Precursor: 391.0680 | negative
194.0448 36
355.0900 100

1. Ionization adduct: [M+Cl]-
2. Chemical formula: C16H15F3N2O4
3. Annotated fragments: 355.0900 C16H14F3N2O4-
4. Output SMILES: COc1cn(CC(=O)Nc2cccc(C(F)(F)F)c2)c(CO)cc1=O
5. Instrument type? Orbitrap ID-X
6. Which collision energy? NCE 15
